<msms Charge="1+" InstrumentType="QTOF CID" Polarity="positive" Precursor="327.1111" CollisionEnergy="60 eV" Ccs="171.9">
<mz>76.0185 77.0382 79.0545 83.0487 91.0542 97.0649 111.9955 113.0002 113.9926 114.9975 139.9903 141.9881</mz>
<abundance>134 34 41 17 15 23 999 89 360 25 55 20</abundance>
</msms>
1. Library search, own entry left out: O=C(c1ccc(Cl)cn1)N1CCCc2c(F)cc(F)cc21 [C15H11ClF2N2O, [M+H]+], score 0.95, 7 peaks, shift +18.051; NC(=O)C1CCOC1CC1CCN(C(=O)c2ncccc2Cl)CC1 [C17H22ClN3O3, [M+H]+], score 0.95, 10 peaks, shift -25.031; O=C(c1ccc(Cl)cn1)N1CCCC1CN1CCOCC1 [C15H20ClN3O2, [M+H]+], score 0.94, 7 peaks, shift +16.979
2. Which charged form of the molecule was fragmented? [M+H]+
3. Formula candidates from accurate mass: C11H20FN2O6P (-1.5 ppm), C15H19ClN2O4 (+1.5 ppm), C16H14N4O4 (+7.1 ppm), C12H19FO9 (+7.7 ppm), C15H20Cl2N4 (-8.2 ppm); 63 CHNOPSFCl formulas within 10 ppm
4. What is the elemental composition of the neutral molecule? C15H19ClN2O4
5. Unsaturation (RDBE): 7
6. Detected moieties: carboxylic acid, amide, pyridine, aryl chloride
7. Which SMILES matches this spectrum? CCOC1CC(NC(=O)c2ccc(Cl)cn2)(C(=O)O)C1(C)C
